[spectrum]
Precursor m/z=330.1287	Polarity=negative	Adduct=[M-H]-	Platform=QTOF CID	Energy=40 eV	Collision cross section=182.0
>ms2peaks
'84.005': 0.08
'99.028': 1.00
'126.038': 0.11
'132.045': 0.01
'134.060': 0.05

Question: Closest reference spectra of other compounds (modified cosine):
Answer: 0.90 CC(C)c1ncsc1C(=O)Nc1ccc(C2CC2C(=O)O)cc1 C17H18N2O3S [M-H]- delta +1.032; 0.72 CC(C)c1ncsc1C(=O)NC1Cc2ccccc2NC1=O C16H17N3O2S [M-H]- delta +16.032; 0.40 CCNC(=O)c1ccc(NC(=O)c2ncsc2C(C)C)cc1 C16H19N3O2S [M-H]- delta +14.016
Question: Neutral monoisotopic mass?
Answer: 331.1354
Question: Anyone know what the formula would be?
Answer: C17H21N3O2S
Question: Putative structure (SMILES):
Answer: CC(C)c1ncsc1C(=O)N1CCN(c2ccccc2O)CC1
